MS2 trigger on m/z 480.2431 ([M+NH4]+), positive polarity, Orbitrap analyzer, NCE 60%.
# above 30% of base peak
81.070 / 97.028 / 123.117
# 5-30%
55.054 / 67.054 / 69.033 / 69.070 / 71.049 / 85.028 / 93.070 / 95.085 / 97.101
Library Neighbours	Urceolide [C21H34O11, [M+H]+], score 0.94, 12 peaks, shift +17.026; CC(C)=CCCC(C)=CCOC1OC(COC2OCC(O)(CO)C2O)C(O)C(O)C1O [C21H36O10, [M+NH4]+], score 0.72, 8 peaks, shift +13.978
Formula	C21H34O11
Fragments	69.070 C5H9+
